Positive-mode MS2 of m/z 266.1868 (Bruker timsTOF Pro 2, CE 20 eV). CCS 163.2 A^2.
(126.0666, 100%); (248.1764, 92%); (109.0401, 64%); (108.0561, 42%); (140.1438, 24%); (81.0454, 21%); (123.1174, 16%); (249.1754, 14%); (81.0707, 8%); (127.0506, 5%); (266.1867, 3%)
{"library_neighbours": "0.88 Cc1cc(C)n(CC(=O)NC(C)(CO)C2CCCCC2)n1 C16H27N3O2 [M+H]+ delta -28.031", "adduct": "[M+H]+", "candidate_formulas": "C14H23N3O2 (+1.9 ppm), C12H28NO3P (-4.4 ppm), C13H28ClNO2 (-5.0 ppm), C9H24ClN7 (+5.1 ppm), C7H20FN9O (+7.7 ppm); 7 CHNOPSFCl formulas within 10 ppm", "formula": "C14H23N3O2", "rdbe": "5", "smiles": "CC(CO)(NC(=O)Cc1ccn[nH]1)C1CCCCC1"}
